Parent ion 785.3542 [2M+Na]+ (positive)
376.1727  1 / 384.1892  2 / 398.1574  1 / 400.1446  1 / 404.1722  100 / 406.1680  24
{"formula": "C19H28ClN3O3", "instrument": "Bruker timsTOF Pro 2", "collision_energy": "40 eV", "ccs": "270.1"}
